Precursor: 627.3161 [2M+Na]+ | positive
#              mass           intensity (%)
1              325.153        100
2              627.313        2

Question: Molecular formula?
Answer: C17H22N2O3
Question: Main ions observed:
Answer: 325.153 C17H22N2NaO3+
Question: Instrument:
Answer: Bruker timsTOF Pro 2
Question: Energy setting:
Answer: 20 eV
Question: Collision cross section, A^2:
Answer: 243.7
